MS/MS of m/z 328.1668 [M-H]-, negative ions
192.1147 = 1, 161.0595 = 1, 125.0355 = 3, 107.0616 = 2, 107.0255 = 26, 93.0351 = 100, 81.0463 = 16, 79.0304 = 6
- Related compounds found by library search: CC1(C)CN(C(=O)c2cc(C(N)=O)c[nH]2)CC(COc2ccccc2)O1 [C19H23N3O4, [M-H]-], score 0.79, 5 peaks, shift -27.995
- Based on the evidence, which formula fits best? C18H23N3O3
- What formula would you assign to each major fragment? 107.0255 C5H3N2O-; 93.0351 C6H5O-; 81.0463 C4H5N2-; 79.0304 C4H3N2-
- Identify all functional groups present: amide, benzene ring, morpholine, pyrazole
- Assigned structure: CC1(C)CN(C(=O)Cc2ccn[nH]2)CC(COc2ccccc2)O1
- Instrument: Bruker timsTOF Pro 2
- Which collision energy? 40 eV
- CCS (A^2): 177.5
